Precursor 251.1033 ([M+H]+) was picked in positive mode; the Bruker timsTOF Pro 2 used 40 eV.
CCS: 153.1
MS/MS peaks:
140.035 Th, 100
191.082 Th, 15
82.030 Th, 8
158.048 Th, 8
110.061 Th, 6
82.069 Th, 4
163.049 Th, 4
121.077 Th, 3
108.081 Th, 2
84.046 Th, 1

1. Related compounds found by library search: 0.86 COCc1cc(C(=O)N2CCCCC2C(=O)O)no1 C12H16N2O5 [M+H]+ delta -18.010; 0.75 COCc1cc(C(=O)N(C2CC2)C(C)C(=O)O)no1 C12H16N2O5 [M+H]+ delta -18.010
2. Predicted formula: C12H14N2O4
3. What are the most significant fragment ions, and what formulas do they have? 191.082 C10H11N2O2+, 140.035 C6H6NO3+, 82.030 C4H4NO+
4. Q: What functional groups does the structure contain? carboxylic acid, amide
5. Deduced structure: Cc1cc(CC(=O)NC2CC3(C(=O)O)CC23)no1
6. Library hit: rac-(1R,3S,4S)-3-[2-(5-methyl-1,2-oxazol-3-yl)acetamido]bicyclo[2.1.0]pentane-1-carboxylic acid
